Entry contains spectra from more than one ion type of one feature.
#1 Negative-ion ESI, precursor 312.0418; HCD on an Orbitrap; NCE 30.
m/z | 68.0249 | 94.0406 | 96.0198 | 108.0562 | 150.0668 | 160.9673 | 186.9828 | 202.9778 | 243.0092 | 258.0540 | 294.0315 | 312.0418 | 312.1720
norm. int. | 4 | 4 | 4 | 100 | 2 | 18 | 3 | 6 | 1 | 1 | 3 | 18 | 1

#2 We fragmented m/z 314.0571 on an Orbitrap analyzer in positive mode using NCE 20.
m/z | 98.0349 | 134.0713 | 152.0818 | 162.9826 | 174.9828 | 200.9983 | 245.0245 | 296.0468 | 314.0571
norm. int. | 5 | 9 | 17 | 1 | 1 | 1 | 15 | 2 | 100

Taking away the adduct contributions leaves 313.0491 from 312.0418 as [M-H]-, 313.0498 from 314.0571 as [M+H]+.
Formula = C12H13Cl2N5O
Fragments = from the [M+H]+ precursor, 245.0245 C10H11Cl2N2O+, 152.0818 C7H10N3O+, 134.0713 C7H8N3+, 98.0349 C3H4N3O+
Smiles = Clc1cnc(NCC2CCC(c3ncn[nH]3)O2)c(Cl)c1
